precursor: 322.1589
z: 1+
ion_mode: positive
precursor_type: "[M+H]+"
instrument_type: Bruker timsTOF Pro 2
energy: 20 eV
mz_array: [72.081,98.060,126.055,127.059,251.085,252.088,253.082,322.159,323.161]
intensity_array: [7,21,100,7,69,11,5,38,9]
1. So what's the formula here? C16H23N3O2S
2. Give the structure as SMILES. O=C(CN1CCCC1=O)NCC(c1cccs1)N1CCCC1
